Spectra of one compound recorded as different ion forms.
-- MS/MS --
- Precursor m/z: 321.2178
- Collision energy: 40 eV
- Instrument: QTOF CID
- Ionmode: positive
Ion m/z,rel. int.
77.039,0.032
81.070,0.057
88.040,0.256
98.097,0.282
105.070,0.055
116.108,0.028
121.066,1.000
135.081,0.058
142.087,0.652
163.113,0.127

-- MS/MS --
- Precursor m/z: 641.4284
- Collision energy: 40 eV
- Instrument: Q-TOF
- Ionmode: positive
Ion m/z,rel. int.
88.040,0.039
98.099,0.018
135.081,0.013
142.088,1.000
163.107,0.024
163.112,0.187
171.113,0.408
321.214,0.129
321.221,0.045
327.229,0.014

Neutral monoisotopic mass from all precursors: 320.2105 from 321.2178 as [M+H]+; 320.2106 from 641.4284 as [2M+H]+.
Formula	C18H28N2O3
Fragments	from the [2M+H]+ precursor, 171.113 C8H15N2O2+, 163.112 C11H15O+, 142.088 C7H12NO2+
Smiles	CCCOc1ccc(CNC(=O)N2CCCC(CO)C2)c(C)c1
